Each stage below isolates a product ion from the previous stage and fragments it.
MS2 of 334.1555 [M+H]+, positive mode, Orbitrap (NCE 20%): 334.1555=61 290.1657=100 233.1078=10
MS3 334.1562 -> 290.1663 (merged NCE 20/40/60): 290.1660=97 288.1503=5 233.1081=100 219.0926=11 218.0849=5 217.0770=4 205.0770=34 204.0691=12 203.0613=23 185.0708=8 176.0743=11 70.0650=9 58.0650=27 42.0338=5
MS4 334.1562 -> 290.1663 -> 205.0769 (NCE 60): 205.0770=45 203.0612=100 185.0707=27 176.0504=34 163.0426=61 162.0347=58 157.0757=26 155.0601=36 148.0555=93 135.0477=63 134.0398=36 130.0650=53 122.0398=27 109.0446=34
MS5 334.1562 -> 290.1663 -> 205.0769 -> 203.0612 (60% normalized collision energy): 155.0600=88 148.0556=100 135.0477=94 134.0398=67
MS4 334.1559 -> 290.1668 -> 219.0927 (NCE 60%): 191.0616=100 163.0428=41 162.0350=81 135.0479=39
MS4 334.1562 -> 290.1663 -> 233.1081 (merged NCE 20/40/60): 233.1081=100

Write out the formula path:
C17H21FN3O3+ -(CO2)-> C16H21FN3O+ -(C5H11N)-> C11H10FN2O+ -(H2)-> C11H8FN2O+
C17H21FN3O3+ -(CO2)-> C16H21FN3O+ -(C4H9N)-> C12H12FN2O+
C17H21FN3O3+ -(CO2)-> C16H21FN3O+ -(C3H7N)-> C13H14FN2O+
Q: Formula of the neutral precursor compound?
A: C17H20FN3O3
Q: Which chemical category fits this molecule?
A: Organoheterocyclic compounds > Quinolines and derivatives > Quinoline carboxylic acids
Q: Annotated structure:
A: CCn1cc(C(=O)O)c(=O)c2cc(F)c(N3CCN(C)CC3)cc21
Q: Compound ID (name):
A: Pefloxacin
